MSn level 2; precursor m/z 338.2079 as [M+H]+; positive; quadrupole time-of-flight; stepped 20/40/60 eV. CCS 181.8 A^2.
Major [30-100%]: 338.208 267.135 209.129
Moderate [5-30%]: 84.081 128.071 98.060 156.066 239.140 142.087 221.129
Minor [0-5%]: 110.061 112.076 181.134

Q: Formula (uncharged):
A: C17H27N3O4
Q: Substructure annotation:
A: carboxylic acid; amide; urea; piperidine; pyrrolidine
Q: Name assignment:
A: 3-methyl-1-[1-(pyrrolidine-1-carbonyl)piperidine-3-carbonyl]pyrrolidine-3-carboxylic acid
Q: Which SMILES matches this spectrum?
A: CC1(C(=O)O)CCN(C(=O)C2CCCN(C(=O)N3CCCC3)C2)C1
